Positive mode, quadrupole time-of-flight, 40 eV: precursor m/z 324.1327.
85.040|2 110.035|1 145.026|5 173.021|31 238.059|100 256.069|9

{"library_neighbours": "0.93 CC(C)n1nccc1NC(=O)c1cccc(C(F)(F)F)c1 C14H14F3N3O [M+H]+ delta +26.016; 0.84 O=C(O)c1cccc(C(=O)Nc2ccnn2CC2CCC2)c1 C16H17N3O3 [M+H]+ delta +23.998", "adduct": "[M+H]+", "neutral_mass": "323.1245", "formula": "C16H16F3N3O", "rdbe": "9", "name": "N-(1-cyclopentyl-1H-pyrazol-5-yl)-4-(trifluoromethyl)benzamide", "smiles": "O=C(Nc1ccnn1C1CCCC1)c1ccc(C(F)(F)F)cc1"}
